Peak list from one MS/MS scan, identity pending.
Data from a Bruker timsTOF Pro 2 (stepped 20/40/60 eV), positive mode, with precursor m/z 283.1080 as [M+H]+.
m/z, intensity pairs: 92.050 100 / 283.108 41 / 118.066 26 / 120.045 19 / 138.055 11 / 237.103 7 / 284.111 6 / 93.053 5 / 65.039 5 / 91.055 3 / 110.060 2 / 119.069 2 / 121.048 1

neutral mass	282.1004
precursor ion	C16H15N2O3+
neutral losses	CH2O2 (formic acid (or H2O + CO)) to 237.103
formula	C16H14N2O3
groups	carboxylic acid; amide; benzene ring; pyridine
smiles	Cc1cccc(C(=O)N2CC(C(=O)O)c3ccccc32)n1
